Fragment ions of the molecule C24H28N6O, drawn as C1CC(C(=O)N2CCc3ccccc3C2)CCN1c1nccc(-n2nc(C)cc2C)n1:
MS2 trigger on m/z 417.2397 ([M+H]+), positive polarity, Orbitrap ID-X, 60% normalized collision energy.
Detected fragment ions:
# s (>30%)
202.1084 [C10H12N5+]; 256.1555 [C14H18N5+]
# m (5-30%)
228.1243 [C12H14N5+]; 284.1508 [C15H18N5O+]; 134.0959 [C9H12N+]; 109.0756 [C6H9N2+]; 240.1244 [C13H14N5+]
# w (<5%)
160.0866 [C9H10N3+]; 254.1395 [C14H16N5+]; 255.1475; 122.0710 [C6H8N3+]; 155.0481 [C11H7O+]
